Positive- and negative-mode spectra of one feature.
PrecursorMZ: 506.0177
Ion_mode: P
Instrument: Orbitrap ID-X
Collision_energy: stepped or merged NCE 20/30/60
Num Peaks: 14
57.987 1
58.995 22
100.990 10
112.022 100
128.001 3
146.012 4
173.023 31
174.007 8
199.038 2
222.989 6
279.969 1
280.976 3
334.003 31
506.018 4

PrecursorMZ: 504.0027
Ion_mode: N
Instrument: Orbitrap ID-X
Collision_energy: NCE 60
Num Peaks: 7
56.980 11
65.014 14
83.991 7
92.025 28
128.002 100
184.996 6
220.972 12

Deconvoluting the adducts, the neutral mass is 505.0104 from 506.0177 as [M+H]+; 505.0100 from 504.0027 as [M-H]-.
FORMULA	C17H12Cl2F3N7O2S
FRAGMENTS	from the [M-H]- precursor, 128.002 C4H3ClN3-; 92.025 C4H2N3-; 83.991 C3H2NS-
SMILES	CC(NC(=O)c1ncnc(N)c1Cl)c1ncc(C(=O)Nc2cc(C(F)(F)F)c(Cl)cn2)s1
